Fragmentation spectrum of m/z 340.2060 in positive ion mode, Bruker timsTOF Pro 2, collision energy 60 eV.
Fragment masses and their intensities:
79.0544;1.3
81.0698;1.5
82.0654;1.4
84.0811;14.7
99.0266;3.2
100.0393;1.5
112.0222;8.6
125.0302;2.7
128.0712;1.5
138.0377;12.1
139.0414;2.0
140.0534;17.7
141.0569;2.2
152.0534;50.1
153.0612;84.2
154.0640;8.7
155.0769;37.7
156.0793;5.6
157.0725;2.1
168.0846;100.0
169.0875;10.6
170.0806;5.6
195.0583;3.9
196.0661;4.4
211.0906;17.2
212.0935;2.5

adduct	[M+H]+
formula	C17H29N3O2S
smiles	CCOC1CCN(C(=O)NCCc2nc(C(C)(C)C)cs2)CC1
